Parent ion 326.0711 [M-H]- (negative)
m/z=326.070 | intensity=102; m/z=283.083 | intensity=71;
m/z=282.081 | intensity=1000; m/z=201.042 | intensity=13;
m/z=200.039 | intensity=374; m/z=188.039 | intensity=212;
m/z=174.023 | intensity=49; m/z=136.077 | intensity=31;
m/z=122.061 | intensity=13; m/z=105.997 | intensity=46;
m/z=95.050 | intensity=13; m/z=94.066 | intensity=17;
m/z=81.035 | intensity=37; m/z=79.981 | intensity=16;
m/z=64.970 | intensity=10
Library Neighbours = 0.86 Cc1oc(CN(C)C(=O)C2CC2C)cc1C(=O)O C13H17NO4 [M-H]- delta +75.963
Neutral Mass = 327.0777
Candidate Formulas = C7H14F5N5O2S (-1.4 ppm), C14H17NO6S (+2.2 ppm), C12H14FN5O3S (-5.4 ppm), C20H10FN3O (-7.4 ppm), C14H18ClN3O2S (-7.5 ppm); 70 CHNOPSFCl formulas within 10 ppm
Formula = C14H17NO6S
Fragments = 282.081 C13H16NO4S-; 200.039 C8H10NO3S-; 188.039 C7H10NO3S-
Smiles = O=C(O)c1c(C)oc(C)c1S(=O)(=O)NC(C)Cc1ccco1
Instrument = Bruker timsTOF Pro 2
Collision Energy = stepped 20/40/60 eV
Ccs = 246.8
